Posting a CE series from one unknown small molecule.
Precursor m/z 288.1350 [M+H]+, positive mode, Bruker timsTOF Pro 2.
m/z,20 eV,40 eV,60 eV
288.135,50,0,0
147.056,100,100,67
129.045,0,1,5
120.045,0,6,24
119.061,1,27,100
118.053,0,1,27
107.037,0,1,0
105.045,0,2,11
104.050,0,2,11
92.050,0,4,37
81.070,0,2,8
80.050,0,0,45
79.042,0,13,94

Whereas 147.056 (C8H7N2O+) is the most intense fragment under gentle conditions, 119.061 (C7H7N2+) prevails under harsh ones.
- Which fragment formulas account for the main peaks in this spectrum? 147.056 C8H7N2O+, 119.061 C7H7N2+, 118.053 C7H6N2+, 105.045 C6H5N2+, 104.050 C7H6N+, 92.050 C6H6N+, 80.050 C5H6N+, 79.042 C5H5N+
- What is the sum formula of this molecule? C15H17N3O3
- Resolved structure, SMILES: O=C(NC1CCCCC1O)c1cc(-c2ccncc2)on1
- Compound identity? N-[(1S,2S)-2-hydroxycyclohexyl]-5-(pyridin-4-yl)-1,2-oxazole-3-carboxamide
